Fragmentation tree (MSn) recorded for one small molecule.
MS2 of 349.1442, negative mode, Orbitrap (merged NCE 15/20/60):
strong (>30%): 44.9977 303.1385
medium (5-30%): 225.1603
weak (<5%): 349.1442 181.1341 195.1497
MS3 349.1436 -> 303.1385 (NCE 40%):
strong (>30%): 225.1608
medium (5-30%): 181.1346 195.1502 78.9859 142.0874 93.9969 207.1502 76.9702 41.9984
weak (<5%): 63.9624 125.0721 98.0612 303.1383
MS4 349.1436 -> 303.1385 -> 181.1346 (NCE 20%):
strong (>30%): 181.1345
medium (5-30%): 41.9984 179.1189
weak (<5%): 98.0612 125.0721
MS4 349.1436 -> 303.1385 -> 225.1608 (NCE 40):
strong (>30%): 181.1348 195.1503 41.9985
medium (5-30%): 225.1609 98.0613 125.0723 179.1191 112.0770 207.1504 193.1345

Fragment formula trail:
C14H25N2O6S- -(CH2O2)-> C13H23N2O4S- -(C3H6O3S)-> C10H17N2O-
C14H25N2O6S- -(CH2O2)-> C13H23N2O4S- -(CH2O2S)-> C12H21N2O2-
Ion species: [M+HCOO]-. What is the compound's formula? C13H24N2O4S. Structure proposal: C1(C(=O)NC2CCCN(S(C)(=O)=O)C2)CCOC(C)C1.
